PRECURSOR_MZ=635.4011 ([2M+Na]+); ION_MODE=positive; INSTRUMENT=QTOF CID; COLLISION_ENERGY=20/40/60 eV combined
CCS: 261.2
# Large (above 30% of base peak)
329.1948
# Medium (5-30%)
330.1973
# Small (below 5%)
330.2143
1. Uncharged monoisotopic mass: 306.2056
2. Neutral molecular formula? C16H26N4O2
3. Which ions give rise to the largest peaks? 329.1948 C16H26N4NaO2+
